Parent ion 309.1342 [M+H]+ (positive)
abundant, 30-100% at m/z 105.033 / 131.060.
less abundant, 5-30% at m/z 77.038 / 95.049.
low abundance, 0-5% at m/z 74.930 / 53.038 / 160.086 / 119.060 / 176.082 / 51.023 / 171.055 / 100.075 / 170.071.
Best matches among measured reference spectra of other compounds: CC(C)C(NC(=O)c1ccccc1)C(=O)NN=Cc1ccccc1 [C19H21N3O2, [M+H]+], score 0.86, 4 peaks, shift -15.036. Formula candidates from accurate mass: C9H17F5N4O2 (-0.8 ppm), C17H16N4O2 (-1.3 ppm), C12H17ClN8 (+1.5 ppm), C14H25FO2S2 (-3.5 ppm); 19 CHNOPSFCl formulas within 5 ppm. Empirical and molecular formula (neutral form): C17H16N4O2. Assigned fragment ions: 131.060 C8H7N2+; 105.033 C7H5O+; 77.038 C6H5+. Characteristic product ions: 105.033 = benzoyl; 77.038 = phenyl. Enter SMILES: NC(=O)Cn1c(CNC(=O)c2ccccc2)nc2ccccc21. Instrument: Orbitrap ID-X. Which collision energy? 60% (normalized).
